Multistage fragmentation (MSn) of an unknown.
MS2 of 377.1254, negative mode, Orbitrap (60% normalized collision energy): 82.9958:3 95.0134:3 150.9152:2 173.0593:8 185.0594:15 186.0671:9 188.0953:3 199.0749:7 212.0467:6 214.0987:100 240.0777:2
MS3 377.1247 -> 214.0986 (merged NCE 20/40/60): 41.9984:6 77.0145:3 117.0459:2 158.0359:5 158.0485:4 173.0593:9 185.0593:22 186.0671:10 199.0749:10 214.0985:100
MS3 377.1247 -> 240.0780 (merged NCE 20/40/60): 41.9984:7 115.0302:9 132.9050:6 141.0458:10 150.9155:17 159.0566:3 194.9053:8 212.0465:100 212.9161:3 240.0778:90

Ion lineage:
C20H17N4O4- -(C8H5NO3)-> C12H12N3O-
C20H17N4O4- -(C7H7NO2)-> C13H10N3O2-
adduct	[M-H]-
formula	C20H18N4O4
smiles	O=C(Nc1ccc2c(c1)OCO2)Nc1ccc2nc3n(c(=O)c2c1)CCCC3
name	3-(2H-1,3-BENZODIOXOL-5-YL)-1-{11-OXO-6H,7H,8H,9H,11H-PYRIDO[2,1-B]QUINAZOLIN-2-YL}UREA
